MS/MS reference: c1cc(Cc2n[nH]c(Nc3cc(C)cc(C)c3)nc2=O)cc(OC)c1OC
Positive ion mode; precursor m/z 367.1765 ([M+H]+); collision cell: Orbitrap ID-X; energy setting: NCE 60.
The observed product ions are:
55.0176 ... 11; 55.0288 ... 7; 91.0539 ... 6; 105.0696 ... 11; 107.0488 ... 10; 108.0567 ... 6; 120.0805 ... 8; 123.0801 ... 5; 132.0679 ... 21; 147.0914 ... 100; 151.0751 ... 49; 159.0915 ... 4; 173.0709 ... 5; 188.0817 ... 44; 201.1022 ... 7; 214.0849 ... 5
